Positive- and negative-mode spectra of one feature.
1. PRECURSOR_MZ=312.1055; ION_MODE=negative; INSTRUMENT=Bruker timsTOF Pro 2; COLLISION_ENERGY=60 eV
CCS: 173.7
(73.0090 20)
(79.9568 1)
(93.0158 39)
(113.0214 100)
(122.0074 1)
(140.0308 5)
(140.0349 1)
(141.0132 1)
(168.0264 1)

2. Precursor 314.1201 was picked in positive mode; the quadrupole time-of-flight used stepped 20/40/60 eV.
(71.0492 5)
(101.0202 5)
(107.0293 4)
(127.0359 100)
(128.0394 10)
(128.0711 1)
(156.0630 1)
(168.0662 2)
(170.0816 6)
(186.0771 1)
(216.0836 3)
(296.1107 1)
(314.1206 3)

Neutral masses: 313.1128 from 312.1055 as [M-H]-, 313.1128 from 314.1201 as [M+H]+.
1. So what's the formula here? C15H17F2NO4
2. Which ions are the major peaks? from the [M-H]- precursor, 140.0308 C7H4F2N-; 113.0214 C6H3F2-
3. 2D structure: O=C(O)CCN(Cc1ccc(F)c(F)c1)C(=O)C1CCCO1
